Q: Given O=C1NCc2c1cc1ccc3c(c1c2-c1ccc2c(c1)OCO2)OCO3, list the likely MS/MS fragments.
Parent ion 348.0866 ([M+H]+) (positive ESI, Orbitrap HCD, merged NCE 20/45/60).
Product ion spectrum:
m/z (Th), Height, ion
189.070, 38.4, 
191.086, 14.9, 
217.065, 62.6, C16H9O+
218.073, 8.6, C16H10O+
219.081, 30.5, C16H11O+
245.060, 64.9, C17H9O2+
246.068, 9.9, C17H10O2+
247.076, 46.6, C17H11O2+
273.055, 26.4, C18H9O3+
275.071, 32.6, C18H11O3+
301.050, 18.9, C19H9O4+
348.087, 100.0, C20H14NO5+
